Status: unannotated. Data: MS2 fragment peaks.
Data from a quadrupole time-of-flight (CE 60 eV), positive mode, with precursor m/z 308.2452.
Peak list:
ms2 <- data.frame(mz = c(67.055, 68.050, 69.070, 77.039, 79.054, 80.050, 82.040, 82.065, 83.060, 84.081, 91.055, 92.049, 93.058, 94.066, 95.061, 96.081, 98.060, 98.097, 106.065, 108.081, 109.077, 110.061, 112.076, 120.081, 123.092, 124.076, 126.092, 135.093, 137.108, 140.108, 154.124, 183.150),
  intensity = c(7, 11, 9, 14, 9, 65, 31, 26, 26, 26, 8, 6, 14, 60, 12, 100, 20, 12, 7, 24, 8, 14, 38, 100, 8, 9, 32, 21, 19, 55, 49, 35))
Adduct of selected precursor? [M+H]+. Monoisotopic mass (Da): 307.2372. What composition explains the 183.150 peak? C10H19N2O+. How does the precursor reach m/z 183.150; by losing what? C6H11N3. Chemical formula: C16H29N5O. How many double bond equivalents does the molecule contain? 5. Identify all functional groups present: amide; tertiary amine; piperidine. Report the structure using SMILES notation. CCCNC(=O)C1CCN(Cc2cn(C(C)(C)C)nn2)CC1.
